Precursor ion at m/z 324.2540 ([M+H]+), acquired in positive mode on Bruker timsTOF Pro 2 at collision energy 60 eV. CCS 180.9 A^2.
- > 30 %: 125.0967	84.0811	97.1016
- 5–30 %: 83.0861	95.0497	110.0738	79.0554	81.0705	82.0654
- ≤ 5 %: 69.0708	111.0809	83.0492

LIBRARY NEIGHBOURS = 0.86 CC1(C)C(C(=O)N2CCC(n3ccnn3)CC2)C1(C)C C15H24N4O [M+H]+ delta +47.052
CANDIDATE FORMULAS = C19H33NO3 (+2.1 ppm), C17H30FN5 (-5.6 ppm), C12H30FN7O2 (+6.9 ppm), C14H31F2N5O (-9.1 ppm); 10 CHNOPSFCl formulas within 10 ppm
FORMULA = C19H33NO3
FRAGMENTS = 125.0967 C8H13O+; 110.0738 C7H10O+; 97.1016 C7H13+; 95.0497 C6H7O+; 84.0811 C5H10N+; 83.0861 C6H11+; 81.0705 C6H9+; 79.0554 C6H7+
GROUPS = amide, piperidine
SMILES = CC1(C)C(C(=O)N2CCC(OCC3CCCCO3)CC2)C1(C)C
